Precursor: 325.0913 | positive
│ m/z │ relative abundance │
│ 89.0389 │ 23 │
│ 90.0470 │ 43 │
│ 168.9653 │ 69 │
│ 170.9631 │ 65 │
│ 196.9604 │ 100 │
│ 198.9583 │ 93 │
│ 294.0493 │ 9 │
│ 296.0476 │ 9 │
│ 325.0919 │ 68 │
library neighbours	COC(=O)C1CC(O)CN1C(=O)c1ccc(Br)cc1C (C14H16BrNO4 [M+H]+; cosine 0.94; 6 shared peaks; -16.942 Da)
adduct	[M+H]+
formula	C15H21BrN2O
precursor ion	C15H22BrN2O+
fragments	294.0493 C14H17BrNO+, 196.9604 C8H6BrO+, 168.9653 C7H6Br+, 90.0470 C7H6+, 89.0389 C7H5+
neutral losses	CH5N (methylamine) to 294.0493
smiles	CNCC1CCCN(C(=O)c2cccc(Br)c2C)C1
name	{[1-(3-bromo-2-methylbenzoyl)piperidin-3-yl]methyl}(methyl)amine
instrument	Bruker timsTOF Pro 2
collision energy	stepped 20/40/60 eV
ccs	167.7
